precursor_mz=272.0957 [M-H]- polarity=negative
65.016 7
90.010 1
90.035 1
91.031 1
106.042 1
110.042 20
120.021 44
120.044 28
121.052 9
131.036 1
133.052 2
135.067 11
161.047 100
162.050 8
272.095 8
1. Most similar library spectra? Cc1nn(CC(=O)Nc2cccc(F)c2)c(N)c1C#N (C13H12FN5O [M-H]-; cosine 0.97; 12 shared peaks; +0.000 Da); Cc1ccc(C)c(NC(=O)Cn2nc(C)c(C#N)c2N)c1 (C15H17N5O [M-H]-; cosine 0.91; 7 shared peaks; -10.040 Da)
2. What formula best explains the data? C13H12FN5O
3. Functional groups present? amide, nitrile, benzene ring, pyrazole, aryl fluoride
4. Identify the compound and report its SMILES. Cc1nn(CC(=O)Nc2ccc(F)cc2)c(N)c1C#N
5. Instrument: Bruker timsTOF Pro 2
6. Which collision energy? stepped 20/40/60 eV
7. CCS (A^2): 162.5
